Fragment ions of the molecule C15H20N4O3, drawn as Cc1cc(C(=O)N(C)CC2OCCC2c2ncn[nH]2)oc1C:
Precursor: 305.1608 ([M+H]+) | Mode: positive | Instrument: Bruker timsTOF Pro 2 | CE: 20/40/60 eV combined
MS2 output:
strong (>30%): 123.0448 152.0826 305.1622
medium (5-30%): 110.0720 122.0717 150.0667 154.0867 181.1091 209.1046
weak (<5%): 124.0877 134.0718
CCS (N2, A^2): 173.4
